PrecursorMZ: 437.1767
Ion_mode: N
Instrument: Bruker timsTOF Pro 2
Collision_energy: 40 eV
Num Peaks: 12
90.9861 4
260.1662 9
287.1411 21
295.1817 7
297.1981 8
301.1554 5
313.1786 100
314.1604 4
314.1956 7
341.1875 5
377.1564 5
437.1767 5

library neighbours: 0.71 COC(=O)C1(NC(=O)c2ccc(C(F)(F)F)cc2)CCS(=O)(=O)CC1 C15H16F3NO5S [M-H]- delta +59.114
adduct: [M-H]-
neutral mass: 438.1825
formula: C21H30N2O6S
smiles: COC(=O)C1(NC(=O)c2ccc(CN3CC(C)OC(C)C3)cc2)CCS(=O)(=O)CC1
